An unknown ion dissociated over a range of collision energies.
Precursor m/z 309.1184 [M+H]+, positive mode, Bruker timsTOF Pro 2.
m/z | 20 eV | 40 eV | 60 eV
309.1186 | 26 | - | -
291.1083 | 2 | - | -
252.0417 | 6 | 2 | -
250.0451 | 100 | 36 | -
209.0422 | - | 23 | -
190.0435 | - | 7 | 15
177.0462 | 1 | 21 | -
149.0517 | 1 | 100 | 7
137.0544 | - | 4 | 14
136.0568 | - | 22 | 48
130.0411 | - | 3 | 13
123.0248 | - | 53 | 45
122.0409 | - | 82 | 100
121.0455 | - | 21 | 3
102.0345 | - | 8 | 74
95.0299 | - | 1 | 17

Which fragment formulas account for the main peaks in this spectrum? 250.0451 C11H9FN3OS+, 190.0435 C9H8N3S+, 95.0299 C6H4F+
Formula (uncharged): C14H17FN4OS
Substance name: 2-{[5-(2-fluorophenyl)-4-methyl-4H-1,2,4-triazol-3-yl]sulfanyl}-N-propylacetamide
Output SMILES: CCCNC(=O)CSc1nnc(-c2ccccc2F)n1C
